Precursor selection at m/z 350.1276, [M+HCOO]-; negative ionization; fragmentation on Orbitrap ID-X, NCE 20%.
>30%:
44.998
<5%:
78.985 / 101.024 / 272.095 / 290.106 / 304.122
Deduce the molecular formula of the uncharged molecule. C13H23NO5S
Which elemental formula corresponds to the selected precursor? C14H24NO7S-
double_bond_equivalents: 3
Present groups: ester, amide, sulfone, methoxy
Putative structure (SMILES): COC(=O)C1(CNC(=O)CC(C)(C)C)CC1S(C)(=O)=O
